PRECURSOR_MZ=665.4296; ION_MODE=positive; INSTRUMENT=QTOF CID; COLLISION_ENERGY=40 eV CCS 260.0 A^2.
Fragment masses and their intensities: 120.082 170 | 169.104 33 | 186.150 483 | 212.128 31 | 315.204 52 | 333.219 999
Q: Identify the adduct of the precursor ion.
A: [2M+H]+
Q: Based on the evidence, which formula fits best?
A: C19H28N2O3
Q: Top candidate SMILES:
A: CCOC1CC(O)C12CCN(C(=O)C(N)Cc1ccccc1)CC2
Q: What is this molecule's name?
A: (2S)-2-amino-1-{1-ethoxy-3-hydroxy-7-azaspiro[3.5]nonan-7-yl}-3-phenylpropan-1-one
